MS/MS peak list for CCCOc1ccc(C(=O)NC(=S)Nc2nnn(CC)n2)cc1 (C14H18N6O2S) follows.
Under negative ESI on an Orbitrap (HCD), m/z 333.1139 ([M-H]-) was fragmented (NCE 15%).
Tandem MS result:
178.0864	100
203.0817	99
271.1190	22
248.0617	16
305.1070	16
57.9751	10
205.0068	8
273.1349	8
230.0920	6
66.0091	5
333.1118	4
